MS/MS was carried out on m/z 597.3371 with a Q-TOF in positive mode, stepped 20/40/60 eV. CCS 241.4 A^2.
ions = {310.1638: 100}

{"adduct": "[2M+Na]+", "formula": "C15H21N5O", "fragments": "310.1638 C15H21N5NaO+"}
